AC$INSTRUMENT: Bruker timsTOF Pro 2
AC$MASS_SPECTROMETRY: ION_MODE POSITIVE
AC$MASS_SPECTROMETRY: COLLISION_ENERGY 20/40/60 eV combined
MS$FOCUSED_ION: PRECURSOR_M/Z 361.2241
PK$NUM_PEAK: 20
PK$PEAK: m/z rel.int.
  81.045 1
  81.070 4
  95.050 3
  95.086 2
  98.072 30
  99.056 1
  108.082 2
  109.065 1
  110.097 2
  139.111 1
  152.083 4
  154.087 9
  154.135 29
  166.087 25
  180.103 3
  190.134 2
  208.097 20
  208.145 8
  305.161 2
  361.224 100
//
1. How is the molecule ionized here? [M+H]+
2. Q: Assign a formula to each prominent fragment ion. 208.097 C11H14NO3+, 166.087 C9H12NO2+, 154.135 C8H16N3+, 154.087 C8H12NO2+, 98.072 C4H8N3+
3. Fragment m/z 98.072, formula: C4H8N3+
4. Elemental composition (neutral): C19H28N4O3
5. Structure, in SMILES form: Cn1nc(C(C)(C)C)cc1NC(=O)CCN1C(=O)C2CCCCC2C1=O
